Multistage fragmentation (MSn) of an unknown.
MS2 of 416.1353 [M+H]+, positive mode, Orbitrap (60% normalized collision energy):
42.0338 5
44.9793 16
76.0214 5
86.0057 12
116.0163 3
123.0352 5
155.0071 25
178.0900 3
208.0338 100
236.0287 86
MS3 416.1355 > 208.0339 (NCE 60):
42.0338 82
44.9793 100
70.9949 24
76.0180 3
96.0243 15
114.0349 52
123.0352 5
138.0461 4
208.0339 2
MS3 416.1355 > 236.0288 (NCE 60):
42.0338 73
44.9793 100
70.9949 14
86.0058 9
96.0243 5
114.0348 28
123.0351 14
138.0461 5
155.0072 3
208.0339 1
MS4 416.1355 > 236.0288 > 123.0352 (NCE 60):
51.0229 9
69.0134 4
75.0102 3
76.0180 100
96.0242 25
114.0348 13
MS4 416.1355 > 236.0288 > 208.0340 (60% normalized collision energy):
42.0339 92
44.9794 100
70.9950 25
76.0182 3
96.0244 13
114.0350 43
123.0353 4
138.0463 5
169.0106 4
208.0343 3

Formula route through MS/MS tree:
C20H20F2N5OS+ -(C11H13FN2O)-> C9H7FN3S+
C20H20F2N5OS+ -(C10H13FN2)-> C10H7FN3OS+ -(CO)-> C9H7FN3S+
Formula	C20H19F2N5OS
Name	5-FLUORO-N-{5-[4-(4-FLUOROPHENYL)PIPERAZINE-1-CARBONYL]-4-METHYL-1,3-THIAZOL-2-YL}PYRIDIN-2-AMINE
Smiles	Cc1nc(Nc2ccc(F)cn2)sc1C(=O)N1CCN(c2ccc(F)cc2)CC1
